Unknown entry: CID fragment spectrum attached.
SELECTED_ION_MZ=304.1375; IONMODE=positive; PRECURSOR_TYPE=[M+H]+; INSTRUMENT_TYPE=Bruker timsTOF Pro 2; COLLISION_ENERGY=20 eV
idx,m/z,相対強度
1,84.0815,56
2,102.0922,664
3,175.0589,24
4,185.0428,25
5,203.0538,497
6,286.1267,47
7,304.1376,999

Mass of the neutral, [M+H]+ basis: 304.1375 - 1.0073 = 303.1302 Da
Taking C17H21NO2S from the 32 candidates at 10 ppm (+3.0 ppm error, RDBE 8).
Interpreting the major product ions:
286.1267 C17H20NOS+, loss of water (H2O)
203.0538 C12H11OS+, loss of C5H11NO
102.0922 C5H12NO+, loss of C12H10OS
84.0815 C5H10N+, loss of C12H12O2S
Note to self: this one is O=C(CCCc1csc2ccccc12)N1CCCC1CO, C17H21NO2S.
